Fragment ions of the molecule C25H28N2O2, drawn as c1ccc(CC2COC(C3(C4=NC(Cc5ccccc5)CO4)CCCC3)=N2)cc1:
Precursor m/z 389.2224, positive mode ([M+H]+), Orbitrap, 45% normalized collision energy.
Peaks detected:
389.2232 6 C25H29N2O2+
255.1493 33 C16H19N2O+
228.1384 2 C15H18NO+
139.0862 5 C7H11N2O+
117.0695 100 C9H9+
111.0912 3 C6H11N2+
105.0695 12 C8H9+
96.0803 5 C6H10N+
94.0647 3 C6H8N+
91.0538 64 C7H7+
